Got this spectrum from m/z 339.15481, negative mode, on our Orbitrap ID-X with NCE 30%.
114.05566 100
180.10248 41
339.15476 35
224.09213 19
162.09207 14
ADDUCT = [M-H]-
FORMULA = C16H24N2O6
FRAGMENTS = 224.09213 C11H14NO4-; 180.10248 C10H14NO2-; 114.05566 C5H8NO2-
CLASS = Organic acids and derivatives > Carboxylic acids and derivatives > Amino acids, peptides, and analogues
NAME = Miridesap
SMILES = O=C(O)C1CCCN1C(=O)CCCCC(=O)N1CCCC1C(=O)O
